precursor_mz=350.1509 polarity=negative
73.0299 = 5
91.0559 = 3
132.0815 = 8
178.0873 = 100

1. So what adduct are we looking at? [M-H]-
2. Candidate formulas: C20H21N3O3 (-0.3 ppm), C14H26ClF4NO2 (-1.8 ppm), C15H30ClN3S2 (+3.4 ppm), C16H17N9O (+7.3 ppm), C12H26ClN7OS (-7.5 ppm); 53 CHNOPSFCl formulas within 10 ppm
3. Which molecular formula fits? C20H21N3O3
4. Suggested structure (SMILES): CC(C(=O)O)N(Cc1ccccc1)C(=O)Cc1nn(C)c2ccccc12
5. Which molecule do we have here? 2-[N-benzyl-2-(1-methyl-1H-indazol-3-yl)acetamido]propanoic acid
6. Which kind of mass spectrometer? Bruker timsTOF Pro 2
7. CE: 40 eV
8. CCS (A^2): 188.9
